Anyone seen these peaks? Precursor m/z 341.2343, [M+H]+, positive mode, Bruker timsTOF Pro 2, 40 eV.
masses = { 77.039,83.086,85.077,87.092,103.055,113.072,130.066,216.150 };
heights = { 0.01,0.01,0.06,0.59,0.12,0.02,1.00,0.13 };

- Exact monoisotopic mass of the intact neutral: 340.2263
- Formula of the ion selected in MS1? C20H29N4O+
- Fragment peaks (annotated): 216.150 C13H18N3+, 130.066 C9H8N+, 103.055 C8H7+, 87.092 C4H11N2+, 85.077 C4H9N2+
- Give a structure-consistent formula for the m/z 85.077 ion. C4H9N2+
- Assign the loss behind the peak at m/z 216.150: C7H11NO
- What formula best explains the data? C20H28N4O
- Rings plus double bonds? 9
- List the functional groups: tertiary amine; nitrile; urea; benzene ring; piperazine
- SMILES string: CC(c1cccc(C#N)c1)N1CCN(C(=O)NC2CCCCC2)CC1
- Record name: 4-[1-(3-cyanophenyl)ethyl]-N-cyclohexylpiperazine-1-carboxamide
